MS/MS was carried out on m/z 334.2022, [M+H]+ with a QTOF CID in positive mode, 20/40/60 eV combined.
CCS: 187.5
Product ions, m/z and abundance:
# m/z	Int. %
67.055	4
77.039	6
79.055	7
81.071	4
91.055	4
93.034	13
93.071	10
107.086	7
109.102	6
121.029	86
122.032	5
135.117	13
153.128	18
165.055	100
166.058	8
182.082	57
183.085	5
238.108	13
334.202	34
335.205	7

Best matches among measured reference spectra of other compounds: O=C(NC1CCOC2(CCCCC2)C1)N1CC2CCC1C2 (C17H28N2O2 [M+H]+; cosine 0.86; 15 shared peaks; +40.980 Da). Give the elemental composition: C19H27NO4. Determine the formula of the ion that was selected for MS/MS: C19H28NO4+. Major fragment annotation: 182.082 C9H12NO3+; 165.055 C9H9O3+; 121.029 C7H5O2+. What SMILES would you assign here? O=C(NC1CCOC2(CCCCC2)C1)c1ccc(OCCO)cc1. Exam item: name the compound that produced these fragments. 4-(2-hydroxyethoxy)-N-{1-oxaspiro[5.5]undecan-4-yl}benzamide.
